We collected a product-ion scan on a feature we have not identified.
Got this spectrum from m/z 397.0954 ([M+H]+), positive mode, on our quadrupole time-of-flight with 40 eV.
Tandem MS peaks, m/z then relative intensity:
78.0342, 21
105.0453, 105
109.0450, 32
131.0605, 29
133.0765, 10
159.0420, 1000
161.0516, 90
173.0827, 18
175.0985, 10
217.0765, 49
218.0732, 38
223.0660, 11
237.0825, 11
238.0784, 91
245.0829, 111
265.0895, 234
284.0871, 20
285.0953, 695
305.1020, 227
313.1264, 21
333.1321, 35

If [M+H]+ is correct, the neutral compound is 397.0954 - 1.0073 = 396.0881 Da.
Got 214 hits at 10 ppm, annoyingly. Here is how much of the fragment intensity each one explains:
C12H10F6N8O -0.1 ppm, 98%
C13H17N8O3PS -0.2 ppm, 100%
C14H17ClN8O2S -0.6 ppm, 100%
C12H13FN10O3S +1.1 ppm, 100%
C17H15F3N4O2S +3.4 ppm, 100%
Same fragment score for C17H15F3N4O2S and C13H17N8O3PS; reported formula C17H15F3N4O2S (error +3.4 ppm, RDBE 11).
Assigned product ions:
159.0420 C8H6F3+, loss of C9H10N4O2S
109.0450 C7H6F+, loss of C10H10F2N4O2S
Cleaved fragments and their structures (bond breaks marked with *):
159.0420 *Cc1cccc(C(F)(F)F)c1
Output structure CCn1c(-c2ccccn2)nnc1S(=O)(=O)Cc1cccc(C(F)(F)F)c1, formula C17H15F3N4O2S.
